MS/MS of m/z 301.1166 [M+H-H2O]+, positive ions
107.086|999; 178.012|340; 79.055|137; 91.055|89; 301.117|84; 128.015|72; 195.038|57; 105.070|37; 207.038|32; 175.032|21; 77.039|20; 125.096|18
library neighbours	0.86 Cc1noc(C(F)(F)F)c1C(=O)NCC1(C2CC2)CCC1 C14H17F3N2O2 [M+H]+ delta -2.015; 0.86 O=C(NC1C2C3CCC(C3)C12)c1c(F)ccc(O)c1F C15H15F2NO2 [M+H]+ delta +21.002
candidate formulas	C14H17F3N2O3 (+2.4 ppm), C19H23ClS (-3.2 ppm), C9H18ClF3N6O (+5.1 ppm); 55 CHNOPSFCl formulas within 10 ppm
formula	C14H17F3N2O3
fragments	195.038 C6H6F3N2O2+, 178.012 C6H3F3NO2+, 107.086 C8H11+, 91.055 C7H7+, 79.055 C6H7+
groups	amide; alcohol; trifluoromethyl
smiles	Cc1noc(C(F)(F)F)c1C(=O)NCC1(C2(O)CCC2)CC1
instrument	Bruker timsTOF Pro 2
collision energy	20 eV
ccs	159.8
